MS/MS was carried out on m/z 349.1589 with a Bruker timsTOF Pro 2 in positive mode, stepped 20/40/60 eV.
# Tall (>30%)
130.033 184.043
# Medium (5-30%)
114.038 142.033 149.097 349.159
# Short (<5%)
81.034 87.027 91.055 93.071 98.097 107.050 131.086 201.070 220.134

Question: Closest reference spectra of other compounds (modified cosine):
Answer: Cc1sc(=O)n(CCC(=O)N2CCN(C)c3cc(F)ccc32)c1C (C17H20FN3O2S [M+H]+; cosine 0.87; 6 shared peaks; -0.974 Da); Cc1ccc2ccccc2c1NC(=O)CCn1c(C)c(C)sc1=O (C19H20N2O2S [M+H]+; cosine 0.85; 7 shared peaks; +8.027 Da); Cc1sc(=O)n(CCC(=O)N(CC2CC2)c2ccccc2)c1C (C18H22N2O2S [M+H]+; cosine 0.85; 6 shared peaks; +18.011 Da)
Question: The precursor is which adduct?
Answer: [M+H]+
Question: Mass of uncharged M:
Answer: 348.1508
Question: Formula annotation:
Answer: C18H24N2O3S
Question: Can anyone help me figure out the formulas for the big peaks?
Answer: 184.043 C8H10NO2S+; 149.097 C10H13O+; 142.033 C6H8NOS+; 130.033 C5H8NOS+; 114.038 C5H8NS+
Question: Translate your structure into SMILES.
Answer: Cc1sc(=O)n(CCC(=O)N2CCC(C)CC2c2ccco2)c1C
